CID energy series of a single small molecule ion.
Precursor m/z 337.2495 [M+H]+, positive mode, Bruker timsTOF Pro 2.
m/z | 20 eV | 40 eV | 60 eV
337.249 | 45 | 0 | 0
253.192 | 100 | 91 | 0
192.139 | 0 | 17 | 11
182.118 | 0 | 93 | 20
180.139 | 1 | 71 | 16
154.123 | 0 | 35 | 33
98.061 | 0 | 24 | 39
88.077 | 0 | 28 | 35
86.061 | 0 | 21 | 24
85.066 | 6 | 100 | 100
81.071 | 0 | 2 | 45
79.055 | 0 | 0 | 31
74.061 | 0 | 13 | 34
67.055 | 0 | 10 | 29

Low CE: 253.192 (C14H25N2O2+) most intense. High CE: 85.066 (C5H9O+) most intense.
Question: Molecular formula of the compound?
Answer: C19H32N2O3
Question: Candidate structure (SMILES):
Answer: O=C(C1CC12CCN(CCOC1CCCCO1)CC2)N1CCCC1
Question: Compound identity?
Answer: 6-[2-(oxan-2-yloxy)ethyl]-1-(pyrrolidine-1-carbonyl)-6-azaspiro[2.5]octane
